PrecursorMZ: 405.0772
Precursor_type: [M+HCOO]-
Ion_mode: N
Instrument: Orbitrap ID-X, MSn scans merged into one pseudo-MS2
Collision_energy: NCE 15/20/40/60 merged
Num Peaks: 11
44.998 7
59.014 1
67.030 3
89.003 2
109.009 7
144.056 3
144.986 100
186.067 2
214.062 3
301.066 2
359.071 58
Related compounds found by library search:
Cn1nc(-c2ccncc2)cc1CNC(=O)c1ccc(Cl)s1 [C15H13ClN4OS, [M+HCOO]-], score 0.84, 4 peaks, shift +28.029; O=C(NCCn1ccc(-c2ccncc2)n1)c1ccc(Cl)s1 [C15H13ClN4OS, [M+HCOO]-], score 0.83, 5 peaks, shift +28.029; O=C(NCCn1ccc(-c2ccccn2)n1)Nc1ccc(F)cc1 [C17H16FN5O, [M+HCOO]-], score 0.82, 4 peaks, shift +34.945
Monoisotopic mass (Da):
360.0789
Possible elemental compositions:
C17H14ClFN4O2 (+0.2 ppm), C19H18Cl2N2O (-1.7 ppm), C11H14F5N4O2P (+4.3 ppm); 66 CHNOPSFCl formulas within 5 ppm
Formula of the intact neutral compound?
C17H14ClFN4O2
Report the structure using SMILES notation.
O=C(COc1ccc(F)cc1Cl)NCc1ccc(-n2ccnc2)nc1
